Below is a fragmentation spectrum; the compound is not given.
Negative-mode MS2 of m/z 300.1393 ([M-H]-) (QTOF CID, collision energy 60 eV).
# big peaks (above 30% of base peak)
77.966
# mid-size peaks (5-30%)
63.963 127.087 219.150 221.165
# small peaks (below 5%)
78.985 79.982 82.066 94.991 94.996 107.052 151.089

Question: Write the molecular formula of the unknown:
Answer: C13H23N3O3S
Question: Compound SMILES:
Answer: NS(=O)(=O)N1CCC(C(=O)NC(C2CC2)C2CC2)CC1
